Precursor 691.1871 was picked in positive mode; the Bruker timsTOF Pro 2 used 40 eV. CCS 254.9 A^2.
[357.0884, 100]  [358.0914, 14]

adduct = [2M+Na]+
formula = C16H18N2O4S
